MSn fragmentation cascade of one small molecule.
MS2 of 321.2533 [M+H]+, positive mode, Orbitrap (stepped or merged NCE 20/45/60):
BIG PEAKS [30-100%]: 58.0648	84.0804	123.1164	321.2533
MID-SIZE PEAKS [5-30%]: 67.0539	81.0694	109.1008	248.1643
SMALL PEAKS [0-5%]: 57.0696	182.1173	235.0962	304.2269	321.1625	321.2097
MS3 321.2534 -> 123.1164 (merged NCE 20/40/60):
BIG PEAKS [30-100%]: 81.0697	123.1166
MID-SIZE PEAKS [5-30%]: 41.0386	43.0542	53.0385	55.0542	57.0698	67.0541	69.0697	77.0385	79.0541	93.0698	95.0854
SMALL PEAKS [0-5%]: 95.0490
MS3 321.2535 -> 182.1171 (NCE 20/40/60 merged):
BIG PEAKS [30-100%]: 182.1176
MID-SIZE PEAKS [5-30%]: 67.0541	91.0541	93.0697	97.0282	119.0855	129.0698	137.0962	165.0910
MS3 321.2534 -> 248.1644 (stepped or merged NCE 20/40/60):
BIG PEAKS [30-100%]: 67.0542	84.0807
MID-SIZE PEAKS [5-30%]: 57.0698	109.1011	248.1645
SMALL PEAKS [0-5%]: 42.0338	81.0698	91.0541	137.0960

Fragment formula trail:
C19H33N2O2+ -(C10H18N2O2)-> C9H15+
C19H33N2O2+ -(C9H17N)-> C10H16NO2+
C19H33N2O2+ -(C4H11N)-> C15H22NO2+
Question: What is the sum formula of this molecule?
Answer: C19H32N2O2
Question: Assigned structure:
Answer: CC1(C)CC(NC(=O)C2CC3CCCC(C2)C3=O)CC(C)(C)N1
